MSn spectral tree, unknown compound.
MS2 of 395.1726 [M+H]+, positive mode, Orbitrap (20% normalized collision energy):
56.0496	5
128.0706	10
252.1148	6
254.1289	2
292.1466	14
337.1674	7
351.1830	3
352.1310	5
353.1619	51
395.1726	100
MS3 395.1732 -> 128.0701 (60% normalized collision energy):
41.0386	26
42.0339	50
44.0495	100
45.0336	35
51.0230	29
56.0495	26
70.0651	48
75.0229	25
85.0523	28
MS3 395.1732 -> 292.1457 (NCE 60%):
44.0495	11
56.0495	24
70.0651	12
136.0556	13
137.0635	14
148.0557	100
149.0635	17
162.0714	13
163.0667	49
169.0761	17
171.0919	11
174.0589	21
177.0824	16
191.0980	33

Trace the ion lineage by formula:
C18H24FN4O5+ -(C12H14FN3O3)-> C6H10NO2+
C18H24FN4O5+ -(C3H5NO3)-> C15H19FN3O2+
formula	C18H23FN4O5
class	Piperazines
name	Eperezolid
smiles	CC(=O)NCC1CN(c2ccc(N3CCN(C(=O)CO)CC3)c(F)c2)C(=O)O1
